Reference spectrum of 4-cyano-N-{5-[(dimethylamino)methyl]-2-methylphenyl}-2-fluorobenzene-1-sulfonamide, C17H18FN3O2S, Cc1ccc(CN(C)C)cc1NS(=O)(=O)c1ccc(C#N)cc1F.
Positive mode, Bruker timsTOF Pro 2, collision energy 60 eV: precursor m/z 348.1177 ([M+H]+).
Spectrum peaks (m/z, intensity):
strong (>30%): 91.0545 [C7H7+] 118.0656 [C8H8N+] 119.0735
medium (5-30%): 117.0581
weak (<5%): 104.0500 [C7H6N+] 120.0250 [C7H3FN+] 223.0677
